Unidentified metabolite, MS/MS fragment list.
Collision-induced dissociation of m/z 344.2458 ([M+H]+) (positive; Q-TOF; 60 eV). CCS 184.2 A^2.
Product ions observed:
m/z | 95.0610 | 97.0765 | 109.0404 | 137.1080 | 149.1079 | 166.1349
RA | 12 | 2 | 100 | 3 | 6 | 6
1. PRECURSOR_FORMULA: C19H30N5O+
2. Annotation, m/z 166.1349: C9H16N3+
3. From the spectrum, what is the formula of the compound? C19H29N5O
4. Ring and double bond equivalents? 8
5. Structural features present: amide; pyrrolidine; pyrazole
6. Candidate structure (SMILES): C(c1cnn(C)c1)C1CCN(C(=O)c2cc(C)nn2C(CC)CC)C1
